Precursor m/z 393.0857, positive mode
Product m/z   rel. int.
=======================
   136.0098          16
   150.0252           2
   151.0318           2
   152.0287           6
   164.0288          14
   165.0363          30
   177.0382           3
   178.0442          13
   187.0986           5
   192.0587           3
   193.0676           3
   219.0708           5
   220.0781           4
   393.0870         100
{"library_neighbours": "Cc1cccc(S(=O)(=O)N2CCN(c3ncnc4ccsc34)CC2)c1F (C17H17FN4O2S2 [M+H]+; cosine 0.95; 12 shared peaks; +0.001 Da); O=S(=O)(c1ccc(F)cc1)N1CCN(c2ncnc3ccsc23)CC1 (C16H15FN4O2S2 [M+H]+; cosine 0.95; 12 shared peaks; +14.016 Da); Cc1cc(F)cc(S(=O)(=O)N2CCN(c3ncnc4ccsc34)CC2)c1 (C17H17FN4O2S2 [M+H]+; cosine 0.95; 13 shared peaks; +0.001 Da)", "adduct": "[M+H]+", "neutral_mass": "392.0777", "formula": "C17H17FN4O2S2", "smiles": "S(=O)(=O)(c1cccc(F)c1C)N1CCN(c2ncnc3ccsc23)CC1", "name": "1-(3-fluoro-2-methylbenzenesulfonyl)-4-{thieno[3,2-d]pyrimidin-4-yl}piperazine", "instrument": "Bruker timsTOF Pro 2", "collision_energy": "20/40/60 eV combined", "ccs": "185.6"}
